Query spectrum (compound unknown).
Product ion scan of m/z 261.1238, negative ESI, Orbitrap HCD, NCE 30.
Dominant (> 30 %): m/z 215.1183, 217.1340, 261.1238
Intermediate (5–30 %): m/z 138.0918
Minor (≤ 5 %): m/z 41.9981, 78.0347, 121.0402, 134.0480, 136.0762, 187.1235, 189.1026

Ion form [M-H]-; neutral M computed as 261.1238 + 1.0073 = 262.1311.
At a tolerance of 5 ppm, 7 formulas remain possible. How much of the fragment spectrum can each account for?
C8H19N6O2P +1.4 ppm, 20%
C14H18N2O3 -2.5 ppm, 100%
C7H15FN8O2 +3.3 ppm, 20%
best_formula=C14H18N2O3 ppm_error=-2.5 rdbe=7
Here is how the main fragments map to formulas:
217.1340 C13H17N2O-, loss of carbon dioxide (CO2)
215.1183 C13H15N2O-, loss of formic acid (or H2O + CO) (CH2O2)
189.1026 C11H13N2O-, loss of C3H4O2
138.0918 C8H12NO-, loss of C6H5NO2
121.0402 C6H5N2O-, loss of C8H12O2
41.9981 CNO-, loss of C13H17NO2; cyanate
For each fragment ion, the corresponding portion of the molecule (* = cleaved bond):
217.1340 *CCC1CCCN(C(=O)c2cccnc2)C1
215.1183 *CCC1CCCN(C(=O)c2cccnc2)C1
189.1026 *C1CCCN(C(=O)c2cccnc2)C1
121.0402 *N(*)C(=O)c1cccnc1
Verdict: 3-[1-(pyridine-3-carbonyl)piperidin-3-yl]propanoic acid, formula C14H18N2O3, SMILES O=C(O)CCC1CCCN(C(=O)c2cccnc2)C1.
